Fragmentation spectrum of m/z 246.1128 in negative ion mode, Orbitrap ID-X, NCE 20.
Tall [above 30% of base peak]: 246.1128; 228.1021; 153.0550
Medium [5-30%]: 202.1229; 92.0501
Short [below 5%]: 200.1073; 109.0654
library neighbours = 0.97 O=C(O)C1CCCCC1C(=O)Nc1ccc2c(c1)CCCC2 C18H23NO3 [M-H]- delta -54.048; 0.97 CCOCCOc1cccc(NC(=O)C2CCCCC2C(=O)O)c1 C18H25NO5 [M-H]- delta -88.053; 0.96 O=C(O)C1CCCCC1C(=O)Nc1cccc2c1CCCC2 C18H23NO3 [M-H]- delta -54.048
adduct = [M-H]-
candidate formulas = C9H17F4NO2 (+2.2 ppm), C12H19F2NS (-2.2 ppm), C14H17NO3 (-3.1 ppm), C7H14FN7O2 (+3.1 ppm); 6 CHNOPSFCl formulas within 5 ppm
formula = C14H17NO3
fragments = 228.1021 C14H14NO2-; 202.1229 C13H16NO-; 153.0550 C8H9O3-; 109.0654 C7H9O-; 92.0501 C6H6N-
neutral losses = H2O (water) to 228.1021, CO2 (carbon dioxide) to 202.1229
groups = carboxylic acid, amide, benzene ring
smiles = O=C(O)C1CCCCC1C(=O)Nc1ccccc1
name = 2-(phenylcarbamoyl)cyclohexane-1-carboxylic Acid
